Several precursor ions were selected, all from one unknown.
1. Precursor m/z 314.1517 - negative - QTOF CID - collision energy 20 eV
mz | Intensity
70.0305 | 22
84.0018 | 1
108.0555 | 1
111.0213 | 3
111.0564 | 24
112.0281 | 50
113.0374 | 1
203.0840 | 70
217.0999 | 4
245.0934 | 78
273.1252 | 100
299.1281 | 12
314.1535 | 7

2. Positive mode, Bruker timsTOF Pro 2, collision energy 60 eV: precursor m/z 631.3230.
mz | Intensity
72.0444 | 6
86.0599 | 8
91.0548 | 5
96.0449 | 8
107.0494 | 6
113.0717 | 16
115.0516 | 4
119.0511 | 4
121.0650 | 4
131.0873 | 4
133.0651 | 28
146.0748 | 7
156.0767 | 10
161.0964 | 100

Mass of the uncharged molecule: 315.1590 from 314.1517 as [M-H]-; 315.1579 from 631.3230 as [2M+H]+.
Determine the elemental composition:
C17H21N3O3
Peak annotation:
from the [M-H]- precursor, 299.1281 C16H17N3O3-; 273.1252 C15H17N2O3-; 217.0999 C12H13N2O2-; 203.0840 C11H11N2O2-; 111.0564 C5H7N2O-
Inferred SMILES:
COc1cccc(C2(NC(=O)Nc3c(C)noc3C)CCC2)c1
